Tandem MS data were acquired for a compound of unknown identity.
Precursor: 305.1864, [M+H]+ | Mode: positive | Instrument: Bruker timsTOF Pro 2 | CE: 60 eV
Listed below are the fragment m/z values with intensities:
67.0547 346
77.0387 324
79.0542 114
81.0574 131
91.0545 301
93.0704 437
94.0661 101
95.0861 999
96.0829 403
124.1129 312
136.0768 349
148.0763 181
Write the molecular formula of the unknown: C17H24N2O3. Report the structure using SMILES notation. O=C(CNCC1(O)CCCCC1)N1CCOc2ccccc21. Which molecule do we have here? 1-(3,4-dihydro-2H-1,4-benzoxazin-4-yl)-2-{[(1-hydroxycyclohexyl)methyl]amino}ethan-1-one.
